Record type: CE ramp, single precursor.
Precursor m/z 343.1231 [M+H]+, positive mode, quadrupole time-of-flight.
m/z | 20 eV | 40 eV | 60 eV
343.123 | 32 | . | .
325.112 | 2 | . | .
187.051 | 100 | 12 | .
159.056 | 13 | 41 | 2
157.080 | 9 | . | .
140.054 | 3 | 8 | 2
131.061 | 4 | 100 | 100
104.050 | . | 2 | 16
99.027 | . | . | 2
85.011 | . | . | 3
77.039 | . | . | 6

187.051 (C10H7N2O2+) rules the low-energy spectrum, and 131.061 (C8H7N2+) rules the high-energy one.
Fragment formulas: 187.051 C10H7N2O2+; 159.056 C9H7N2O+; 131.061 C8H7N2+
Identify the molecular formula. C17H18N4O2S
Any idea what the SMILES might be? c1(CNC(=O)Cn2c(=O)cnc3ccccc32)nc(C(C)C)cs1
